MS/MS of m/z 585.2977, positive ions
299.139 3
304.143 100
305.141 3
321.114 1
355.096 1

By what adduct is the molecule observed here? [2M+Na]+
What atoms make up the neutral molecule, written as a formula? C17H19N3O
Q: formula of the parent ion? C34H38N6NaO2+
Product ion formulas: 304.143 C17H19N3NaO+
MS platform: Bruker timsTOF Pro 2
Which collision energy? 20/40/60 eV combined
Collision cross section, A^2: 241.1
